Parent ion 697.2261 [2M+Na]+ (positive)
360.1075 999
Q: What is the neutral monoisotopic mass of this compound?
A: 337.1175
Q: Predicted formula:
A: C17H15N5O3
Q: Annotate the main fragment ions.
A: 360.1075 C17H15N5NaO3+
Q: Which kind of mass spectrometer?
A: Bruker timsTOF Pro 2
Q: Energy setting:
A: stepped 20/40/60 eV
Q: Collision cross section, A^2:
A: 258.2
